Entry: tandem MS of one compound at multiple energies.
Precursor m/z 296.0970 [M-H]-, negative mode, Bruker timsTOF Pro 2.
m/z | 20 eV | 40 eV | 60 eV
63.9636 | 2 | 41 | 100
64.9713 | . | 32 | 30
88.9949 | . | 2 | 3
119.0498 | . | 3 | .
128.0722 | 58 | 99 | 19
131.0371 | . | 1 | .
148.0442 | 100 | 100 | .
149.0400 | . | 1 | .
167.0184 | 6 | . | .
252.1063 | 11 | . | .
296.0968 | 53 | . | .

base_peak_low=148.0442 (C5H10NO2S-); base_peak_high=63.9636 (O2S-)
FORMULA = C14H19NO4S
SMILES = O=C(O)C1CCCN(S(=O)(=O)CCc2ccccc2)C1
